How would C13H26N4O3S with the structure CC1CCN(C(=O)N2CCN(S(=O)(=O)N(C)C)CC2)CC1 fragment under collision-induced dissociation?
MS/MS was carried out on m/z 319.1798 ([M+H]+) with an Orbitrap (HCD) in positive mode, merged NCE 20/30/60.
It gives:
Abundant, 30-100%: 55.0539; 126.0909
Less abundant, 5-30%: 83.0851; 274.1221; 319.1797
Low abundance, 0-5%: 69.0695; 72.0440; 84.0804; 97.0644; 162.9733; 180.9839; 263.1135
